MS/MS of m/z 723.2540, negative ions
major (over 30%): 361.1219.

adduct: [2M-H]-
formula: C18H22N2O4S
instrument: Bruker timsTOF Pro 2
collision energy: 20 eV
ccs: 276.3
